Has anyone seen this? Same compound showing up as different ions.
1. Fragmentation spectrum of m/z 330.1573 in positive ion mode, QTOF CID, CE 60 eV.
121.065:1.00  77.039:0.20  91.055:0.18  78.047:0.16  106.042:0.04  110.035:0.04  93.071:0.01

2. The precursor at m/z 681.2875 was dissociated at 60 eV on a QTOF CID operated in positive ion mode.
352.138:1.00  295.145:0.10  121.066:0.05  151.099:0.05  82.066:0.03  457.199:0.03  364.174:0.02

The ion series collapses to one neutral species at 329.1500 from 330.1573 as [M+H]+; 329.1491 from 681.2875 as [2M+Na]+.
FORMULA: C16H19N5O3
FRAGMENTS: from the [2M+Na]+ precursor, 352.138 C16H19N5NaO3+; 151.099 C7H11N4+; 121.066 C8H9O+
SMILES: COc1ccc(CN2CCC(NC(=O)c3cnn(C)n3)C2=O)cc1
